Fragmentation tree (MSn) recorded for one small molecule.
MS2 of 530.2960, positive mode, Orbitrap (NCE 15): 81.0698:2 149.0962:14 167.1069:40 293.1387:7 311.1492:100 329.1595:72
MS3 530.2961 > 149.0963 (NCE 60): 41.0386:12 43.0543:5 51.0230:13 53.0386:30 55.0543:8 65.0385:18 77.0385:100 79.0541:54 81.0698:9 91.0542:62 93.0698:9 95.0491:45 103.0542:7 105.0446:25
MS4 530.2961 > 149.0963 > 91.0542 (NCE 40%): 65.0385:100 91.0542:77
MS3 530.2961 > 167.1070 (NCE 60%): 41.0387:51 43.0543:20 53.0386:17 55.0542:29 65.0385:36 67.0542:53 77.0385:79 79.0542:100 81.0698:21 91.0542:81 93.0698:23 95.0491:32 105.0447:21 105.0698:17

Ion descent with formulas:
C26H44NO10+ -(C16H31NO9)-> C10H13O+ -(C3H6O)-> C7H7+
C26H44NO10+ -(C16H29NO8)-> C10H15O2+
Question: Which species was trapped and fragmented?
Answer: [M+NH4]+
Question: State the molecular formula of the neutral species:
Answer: C26H40O10
Question: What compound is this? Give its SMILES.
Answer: CC(C)(O)C1CC=C(C(=O)OCC2OC(OC(=O)C3=CCC(C(C)(C)O)CC3)C(O)C(O)C2O)CC1
Question: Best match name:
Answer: Cuniloside B
